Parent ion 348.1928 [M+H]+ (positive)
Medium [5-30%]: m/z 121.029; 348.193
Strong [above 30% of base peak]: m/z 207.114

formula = C18H25N3O4
precursor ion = C18H26N3O4+
smiles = CC(NC(=O)N1CCN(C(=O)c2cccc(O)c2)CC1)C1CCCO1
instrument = Bruker timsTOF Pro 2
collision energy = 20 eV
ccs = 182.4
